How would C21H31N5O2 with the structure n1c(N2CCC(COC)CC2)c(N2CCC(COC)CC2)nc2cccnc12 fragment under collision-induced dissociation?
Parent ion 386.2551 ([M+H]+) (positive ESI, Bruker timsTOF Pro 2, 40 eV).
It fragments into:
strong (>30%): 259.1561 [C14H19N4O+] 386.2560 [C21H32N5O2+]
medium (5-30%): 96.0812 [C6H10N+] 132.0562 [C7H6N3+] 133.0632 146.0718 184.0873 [C11H10N3+] 227.1295 [C13H15N4+]
